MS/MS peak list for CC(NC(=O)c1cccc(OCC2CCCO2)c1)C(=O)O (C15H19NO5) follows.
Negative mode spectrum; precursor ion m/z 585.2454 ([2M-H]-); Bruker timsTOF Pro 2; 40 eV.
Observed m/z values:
164.0711 2
177.0914 3
248.1287 16
292.1193 100
CCS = 234.1
